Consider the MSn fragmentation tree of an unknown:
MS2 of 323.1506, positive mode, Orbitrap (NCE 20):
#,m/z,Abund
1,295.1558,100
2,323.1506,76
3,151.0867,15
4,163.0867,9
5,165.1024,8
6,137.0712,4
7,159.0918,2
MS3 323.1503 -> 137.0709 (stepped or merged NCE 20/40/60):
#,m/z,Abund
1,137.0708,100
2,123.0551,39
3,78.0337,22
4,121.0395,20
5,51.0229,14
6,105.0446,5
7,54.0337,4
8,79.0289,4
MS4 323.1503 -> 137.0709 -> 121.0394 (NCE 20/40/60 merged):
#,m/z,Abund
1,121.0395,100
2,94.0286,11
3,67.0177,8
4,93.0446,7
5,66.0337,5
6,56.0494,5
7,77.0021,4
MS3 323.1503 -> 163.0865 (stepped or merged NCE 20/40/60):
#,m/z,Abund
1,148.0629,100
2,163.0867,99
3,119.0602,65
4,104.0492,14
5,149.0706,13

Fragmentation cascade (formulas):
C18H19N4O2+ -(C11H10N2O)-> C7H9N2O+ -(CH4)-> C6H5N2O+
C18H19N4O2+ -(C9H8N2O)-> C9H11N2O+
1. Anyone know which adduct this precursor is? [M+H]+
2. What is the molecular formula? C18H18N4O2
3. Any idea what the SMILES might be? COc1cc(N2CCN(Cc3cccc(C#N)c3)CC2=O)ccn1
